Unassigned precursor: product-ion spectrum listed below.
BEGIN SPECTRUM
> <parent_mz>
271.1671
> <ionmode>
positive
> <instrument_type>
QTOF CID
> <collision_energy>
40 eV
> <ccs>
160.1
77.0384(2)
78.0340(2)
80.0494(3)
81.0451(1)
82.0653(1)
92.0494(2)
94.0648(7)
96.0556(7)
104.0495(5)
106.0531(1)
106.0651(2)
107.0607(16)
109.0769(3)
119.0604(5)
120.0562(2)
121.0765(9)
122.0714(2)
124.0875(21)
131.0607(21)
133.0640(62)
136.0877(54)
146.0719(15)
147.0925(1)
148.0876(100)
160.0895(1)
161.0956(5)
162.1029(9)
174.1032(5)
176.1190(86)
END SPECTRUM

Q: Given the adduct [M+H]+, what is the neutral mass? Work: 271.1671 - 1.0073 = 270.1598 Da.
The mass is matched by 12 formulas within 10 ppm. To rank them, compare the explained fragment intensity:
C14H18N6 +2.0 ppm, 98%
C11H19FN6O -2.3 ppm, 91%
C9H24FN4O2P -8.4 ppm, 37%
C13H23ClN4 -4.8 ppm, 29%
The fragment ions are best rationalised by C14H18N6 (delta +2.0 ppm, RDBE 9).
Sub-formulas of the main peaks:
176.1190 C10H14N3+, loss of C4H5N3
148.0876 C8H10N3+, loss of C6H9N3
146.0719 C8H8N3+, loss of C6H11N3
136.0877 C7H10N3+, loss of C7H9N3
133.0640 C7H7N3+, loss of C7H12N3
131.0607 C8H7N2+, loss of C6H12N4
124.0875 C6H10N3+, loss of C8H9N3
121.0765 C7H9N2+, loss of C7H10N4
107.0607 C6H7N2+, loss of C8H12N4
Putative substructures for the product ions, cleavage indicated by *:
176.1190 *C1CCCN1c1nc(C)cc(C)n1
146.0719 *c1ccc(C2CCCN2*)nn1
107.0607 *c1nc(C)cc(C)n1
All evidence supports C14H18N6 with the connectivity Cc1cc(C)nc(N2CCCC2c2ccc(N)nn2)n1.
